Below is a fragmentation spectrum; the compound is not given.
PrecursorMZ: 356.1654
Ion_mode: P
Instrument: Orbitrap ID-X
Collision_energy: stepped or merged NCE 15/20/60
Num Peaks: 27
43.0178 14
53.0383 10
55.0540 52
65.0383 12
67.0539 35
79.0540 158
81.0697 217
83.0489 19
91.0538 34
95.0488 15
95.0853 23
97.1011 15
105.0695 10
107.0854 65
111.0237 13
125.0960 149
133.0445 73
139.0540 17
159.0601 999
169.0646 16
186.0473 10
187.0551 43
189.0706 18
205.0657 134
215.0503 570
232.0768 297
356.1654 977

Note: [M+H]+ assumed; M = 356.1654 - 1.0073 = 355.1581 Da.
My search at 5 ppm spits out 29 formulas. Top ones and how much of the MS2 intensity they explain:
C11H20F3N7O3 +0.4 ppm, 97%
C21H22FNO3 -0.7 ppm, 100%
C16H23ClFN5O +1.7 ppm, 97%
C14H22FN7OS -2.6 ppm, 100%
Equal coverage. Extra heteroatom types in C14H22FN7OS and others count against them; C21H22FNO3 stands (-0.7 ppm, RDBE 11).
Fragment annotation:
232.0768 C13H11FNO2+, loss of C8H12O
215.0503 C13H8FO2+, loss of C8H15NO
159.0601 C11H8F+, loss of C10H15NO3
81.0697 C6H9+, loss of C15H14FNO3
79.0540 C6H7+, loss of C15H16FNO3
Cleavage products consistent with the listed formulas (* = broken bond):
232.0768 *NC(=O)c1cccc(Oc2ccc(F)cc2)c1
215.0503 *C(=O)c1cccc(Oc2ccc(F)cc2)c1
Match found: C21H22FNO3 / O=C(NC1CCC12CCOCC2)c1cccc(Oc2ccc(F)cc2)c1
